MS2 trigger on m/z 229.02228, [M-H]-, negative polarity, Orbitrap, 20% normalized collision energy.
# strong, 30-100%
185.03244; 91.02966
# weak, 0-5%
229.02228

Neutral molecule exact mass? 230.0303. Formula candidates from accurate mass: C6H12ClFN2O2S (+1.5 ppm), C5H12FN2O3PS (+2.3 ppm), C9H5F3N2O2 (-3.3 ppm); 9 CHNOPSFCl formulas within 5 ppm. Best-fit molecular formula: C9H5F3N2O2. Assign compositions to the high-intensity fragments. 185.03244 C8H4F3N2-. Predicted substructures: carboxylic acid, pyridine, imidazole, trifluoromethyl. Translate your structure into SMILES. O=C(O)c1cccn2cc(C(F)(F)F)nc12.
